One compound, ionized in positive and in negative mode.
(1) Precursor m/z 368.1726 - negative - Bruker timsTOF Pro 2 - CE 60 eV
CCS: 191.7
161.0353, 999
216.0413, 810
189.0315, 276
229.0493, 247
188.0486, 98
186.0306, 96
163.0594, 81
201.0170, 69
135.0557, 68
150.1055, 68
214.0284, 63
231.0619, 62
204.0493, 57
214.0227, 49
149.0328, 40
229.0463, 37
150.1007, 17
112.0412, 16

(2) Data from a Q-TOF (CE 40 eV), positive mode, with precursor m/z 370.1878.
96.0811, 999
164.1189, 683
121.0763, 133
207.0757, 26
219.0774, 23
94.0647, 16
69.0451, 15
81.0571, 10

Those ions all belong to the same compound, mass 369.1799 from 368.1726 as [M-H]-; 369.1805 from 370.1878 as [M+H]+.
- Write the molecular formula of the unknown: C19H23N5O3
- For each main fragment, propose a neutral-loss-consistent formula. from the [M+H]+ precursor, 164.1189 C9H14N3+; 121.0763 C7H9N2+; 96.0811 C6H10N+
- Top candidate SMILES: COc1cc2nc(CN3CCC(c4ncc[nH]4)CC3)[nH]c(=O)c2cc1OC
